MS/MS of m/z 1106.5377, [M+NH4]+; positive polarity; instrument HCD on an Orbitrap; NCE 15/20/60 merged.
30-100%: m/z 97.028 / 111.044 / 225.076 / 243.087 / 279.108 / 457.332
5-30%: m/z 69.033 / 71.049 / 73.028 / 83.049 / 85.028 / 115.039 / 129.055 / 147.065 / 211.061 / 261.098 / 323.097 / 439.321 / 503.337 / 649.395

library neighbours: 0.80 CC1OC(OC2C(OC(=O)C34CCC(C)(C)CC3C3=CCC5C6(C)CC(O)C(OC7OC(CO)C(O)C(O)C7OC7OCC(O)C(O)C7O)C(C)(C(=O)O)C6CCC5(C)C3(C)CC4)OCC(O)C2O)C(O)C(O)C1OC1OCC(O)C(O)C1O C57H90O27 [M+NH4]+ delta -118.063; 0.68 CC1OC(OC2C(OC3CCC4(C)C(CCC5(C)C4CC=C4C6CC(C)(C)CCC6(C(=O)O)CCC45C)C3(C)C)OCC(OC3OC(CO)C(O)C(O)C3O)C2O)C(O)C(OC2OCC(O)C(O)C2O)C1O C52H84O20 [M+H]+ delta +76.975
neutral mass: 1088.5040
formula: C52H80O24
class: Lipids and lipid-like molecules > Prenol lipids > Terpene glycosides
np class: Terpenoids > Triterpenoids > Oleanane triterpenoids
name: 3-GluA-28-Xyl(1-4)Rha(1-2)Ara Medicagenic acid (NMR)
smiles: CC1OC(OC2C(OC(=O)C34CCC(C)(C)CC3C3=CCC5C6(C)CC(O)C(OC7OC(C(=O)O)C(O)C(O)C7O)C(C)(C(=O)O)C6CCC5(C)C3(C)CC4)OCC(O)C2O)C(O)C(O)C1OC1OCC(O)C(O)C1O
